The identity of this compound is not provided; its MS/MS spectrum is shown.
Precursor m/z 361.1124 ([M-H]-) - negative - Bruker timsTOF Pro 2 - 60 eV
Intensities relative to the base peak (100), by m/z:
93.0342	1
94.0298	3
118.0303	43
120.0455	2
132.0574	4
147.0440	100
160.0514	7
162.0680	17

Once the [M-H]- adduct is accounted for, M = 361.1124 + 1.0073 = 362.1197 Da.
formula_candidates=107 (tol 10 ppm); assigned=C17H16F2N4O3; error=+1.7 ppm; rdbe=11
Assign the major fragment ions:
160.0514 C8H6N3O-, loss of C9H9F2NO2
118.0303 C7H4NO-, loss of C10H11F2N3O2
Fragment-to-structure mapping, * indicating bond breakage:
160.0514 *Nc1cc(-c2ccco2)nn1C
118.0303 *NCc1cccc(O*)c1
Best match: Cn1nc(-c2ccco2)cc1NC(=O)NCc1cccc(OC(F)F)c1 [C17H16F2N4O3]
